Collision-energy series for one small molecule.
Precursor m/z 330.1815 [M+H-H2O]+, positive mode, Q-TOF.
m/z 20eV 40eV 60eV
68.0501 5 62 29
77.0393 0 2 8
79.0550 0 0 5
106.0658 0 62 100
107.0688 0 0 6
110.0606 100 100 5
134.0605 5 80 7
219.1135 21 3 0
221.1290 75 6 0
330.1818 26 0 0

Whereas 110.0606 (C6H8NO+) is the most intense fragment under gentle conditions, 106.0658 (C7H8N+) prevails under harsh ones.
FRAGMENTS	221.1290 C12H17N2O2+, 219.1135 C12H15N2O2+, 134.0605 C8H8NO+, 110.0606 C6H8NO+, 106.0658 C7H8N+, 68.0501 C4H6N+
FORMULA	C18H25N3O4
SMILES	NC(=O)c1cc(OC2CCN(CC3CCC4(COC4)O3)CC2)ccn1
